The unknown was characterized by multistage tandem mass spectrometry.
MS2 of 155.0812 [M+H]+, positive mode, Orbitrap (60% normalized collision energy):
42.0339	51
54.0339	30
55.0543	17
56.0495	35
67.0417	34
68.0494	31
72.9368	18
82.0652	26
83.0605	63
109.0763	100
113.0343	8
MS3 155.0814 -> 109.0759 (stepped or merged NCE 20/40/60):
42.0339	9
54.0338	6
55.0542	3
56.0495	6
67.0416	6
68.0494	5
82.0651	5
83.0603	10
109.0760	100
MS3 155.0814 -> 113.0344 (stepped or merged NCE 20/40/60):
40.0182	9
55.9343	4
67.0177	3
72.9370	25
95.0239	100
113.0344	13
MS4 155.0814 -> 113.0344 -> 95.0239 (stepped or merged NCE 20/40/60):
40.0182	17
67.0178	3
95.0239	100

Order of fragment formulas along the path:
C7H11N2O2+ -(CH2O2)-> C6H9N2+
C7H11N2O2+ -(C3H6)-> C4H5N2O2+ -(H2O)-> C4H3N2O+
Formula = C7H10N2O2
Smiles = CC(C(=O)O)n1cc(C)cn1
